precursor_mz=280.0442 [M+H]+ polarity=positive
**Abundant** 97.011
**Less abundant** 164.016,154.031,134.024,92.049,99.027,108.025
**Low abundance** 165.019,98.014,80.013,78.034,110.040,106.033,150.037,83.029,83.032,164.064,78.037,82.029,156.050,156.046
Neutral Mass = 279.0365
Candidate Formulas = C13H10FNO3S (+1.4 ppm), C10H8F3NO5 (+5.3 ppm), C9H9F3N3O2P (-5.5 ppm); 44 CHNOPSFCl formulas within 10 ppm
Formula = C13H10FNO3S
Fragments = 154.031 C7H5FNO2+; 134.024 C7H4NO2+; 108.025 C6H3FN+; 92.049 C6H6N+
Groups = carboxylic acid; amide; benzene ring; thiophene; aryl fluoride
Smiles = O=C(Cc1ccsc1)Nc1ccc(F)c(C(=O)O)c1
Name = 2-fluoro-5-[2-(thiophen-3-yl)acetamido]benzoic acid
Instrument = Bruker timsTOF Pro 2
Collision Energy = 40 eV
Ccs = 164.0
